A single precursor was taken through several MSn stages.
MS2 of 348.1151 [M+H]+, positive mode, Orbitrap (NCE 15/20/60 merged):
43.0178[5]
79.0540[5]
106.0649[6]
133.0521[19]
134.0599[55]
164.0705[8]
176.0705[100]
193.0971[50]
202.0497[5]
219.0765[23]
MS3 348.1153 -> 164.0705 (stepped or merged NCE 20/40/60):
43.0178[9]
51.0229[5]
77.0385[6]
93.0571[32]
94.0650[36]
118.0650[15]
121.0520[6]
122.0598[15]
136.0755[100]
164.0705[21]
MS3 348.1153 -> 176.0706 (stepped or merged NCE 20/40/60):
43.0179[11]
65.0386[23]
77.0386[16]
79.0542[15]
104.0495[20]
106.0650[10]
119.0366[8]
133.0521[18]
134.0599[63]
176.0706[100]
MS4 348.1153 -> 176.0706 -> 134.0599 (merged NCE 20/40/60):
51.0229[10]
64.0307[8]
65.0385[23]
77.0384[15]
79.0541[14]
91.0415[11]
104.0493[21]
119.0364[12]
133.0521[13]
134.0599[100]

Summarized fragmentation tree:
C17H16F2N3O3+ -(C8H6F2N2O)-> C9H10NO2+
C17H16F2N3O3+ -(C7H6F2N2O)-> C10H10NO2+ -(C2H2O)-> C8H8NO+
FORMULA: C17H15F2N3O3
SMILES: Cc1noc(C)c1-c1ccc(CNC(=O)Nc2c(F)cccc2F)o1
